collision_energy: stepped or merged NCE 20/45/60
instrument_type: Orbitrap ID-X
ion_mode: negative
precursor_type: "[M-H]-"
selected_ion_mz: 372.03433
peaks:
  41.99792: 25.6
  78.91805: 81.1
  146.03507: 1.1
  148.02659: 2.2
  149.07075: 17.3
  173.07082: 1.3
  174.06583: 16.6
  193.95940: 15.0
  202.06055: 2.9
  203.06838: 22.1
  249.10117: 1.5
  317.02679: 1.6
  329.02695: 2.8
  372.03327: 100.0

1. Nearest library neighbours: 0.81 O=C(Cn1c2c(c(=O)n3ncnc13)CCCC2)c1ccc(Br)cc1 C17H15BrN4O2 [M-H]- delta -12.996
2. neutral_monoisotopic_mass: 373.0426
3. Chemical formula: C17H16BrN3O2
4. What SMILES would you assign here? O=c1[nH]n2c(=O)c3c([nH]c2c1Cc1cccc(Br)c1)CCCC3
